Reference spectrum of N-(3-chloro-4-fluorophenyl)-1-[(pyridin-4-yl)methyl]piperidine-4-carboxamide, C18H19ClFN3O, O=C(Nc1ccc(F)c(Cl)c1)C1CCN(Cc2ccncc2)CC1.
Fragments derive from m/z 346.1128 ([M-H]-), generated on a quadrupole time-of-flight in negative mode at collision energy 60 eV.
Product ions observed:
s (>30%) at m/z 144.0018 [C6H4ClFN-].
m (5-30%) at m/z 253.0561 [C12H11ClFN2O-], 198.0158, 198.0111, 169.9809 [C7H2ClFNO-], 144.0092, 136.0200 [C7H3FNO-], 108.0254 [C6H3FN-], 78.0353 [C5H4N-].
w (<5%) at m/z 116.0130 [C7H2NO-], 92.0490 [C6H6N-].
CCS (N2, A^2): 188.7
